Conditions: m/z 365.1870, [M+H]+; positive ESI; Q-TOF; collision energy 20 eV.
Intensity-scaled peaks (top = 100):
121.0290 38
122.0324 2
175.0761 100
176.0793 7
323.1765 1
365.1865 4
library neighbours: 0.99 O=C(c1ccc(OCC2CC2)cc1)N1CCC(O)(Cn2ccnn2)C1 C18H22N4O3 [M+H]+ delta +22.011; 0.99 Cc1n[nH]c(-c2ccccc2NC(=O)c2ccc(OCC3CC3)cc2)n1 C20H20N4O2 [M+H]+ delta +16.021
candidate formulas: C22H24N2O3 (+2.8 ppm), C13H29N6O2PS (-3.6 ppm), C14H28N4O5S (+4.6 ppm); 58 CHNOPSFCl formulas within 10 ppm
formula: C22H24N2O3
fragments: 175.0761 C11H11O2+; 121.0290 C7H5O2+
groups: amide; benzene ring
smiles: CC(=O)N1CCCN(C(=O)c2ccc(OCC3CC3)cc2)c2ccccc21
